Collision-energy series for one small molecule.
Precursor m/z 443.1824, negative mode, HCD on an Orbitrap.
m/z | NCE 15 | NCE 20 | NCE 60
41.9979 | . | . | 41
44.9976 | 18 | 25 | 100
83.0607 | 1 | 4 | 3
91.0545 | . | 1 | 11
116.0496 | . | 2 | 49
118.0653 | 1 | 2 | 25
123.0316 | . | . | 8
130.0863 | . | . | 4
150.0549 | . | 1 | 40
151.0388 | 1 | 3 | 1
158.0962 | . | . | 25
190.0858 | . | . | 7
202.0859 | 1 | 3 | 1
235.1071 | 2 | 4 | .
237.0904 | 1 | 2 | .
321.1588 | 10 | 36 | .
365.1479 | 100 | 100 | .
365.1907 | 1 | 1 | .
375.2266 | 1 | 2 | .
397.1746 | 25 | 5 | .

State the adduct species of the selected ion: [M+HCOO]-
Note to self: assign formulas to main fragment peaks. 321.1588 C20H21N2O2-, 158.0962 C11H12N-, 150.0549 C8H8NO2-, 118.0653 C8H8N-, 116.0496 C8H6N-, 91.0545 C7H7-, 44.9976 CHO2-, 41.9979 CNO-
Molecular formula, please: C22H26N2O5
Structure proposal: COC(=O)C(Cc1ccccc1)NC(=O)CCCNC(=O)c1cccc(OC)c1
